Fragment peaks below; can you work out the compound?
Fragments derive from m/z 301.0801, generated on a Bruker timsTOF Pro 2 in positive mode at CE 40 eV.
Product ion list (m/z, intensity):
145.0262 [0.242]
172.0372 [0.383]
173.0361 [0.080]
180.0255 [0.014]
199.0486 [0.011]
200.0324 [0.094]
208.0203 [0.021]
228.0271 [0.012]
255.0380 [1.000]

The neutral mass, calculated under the [M+H]+ assumption, is 301.0801 - 1.0073 = 300.0728 Da.
Of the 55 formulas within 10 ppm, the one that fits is C13H11F3N2O3 (+2.2 ppm, RDBE 8).
How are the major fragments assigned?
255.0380 C11H6F3N2O2+, loss of ethanol (C2H6O)
145.0262 C7H4F3+, loss of C6H8N2O3
Identified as ethyl 4-hydroxy-1-[3-(trifluoromethyl)phenyl]-1H-pyrazole-3-carboxylate (C13H11F3N2O3); SMILES: CCOC(=O)c1nn(-c2cccc(C(F)(F)F)c2)cc1O
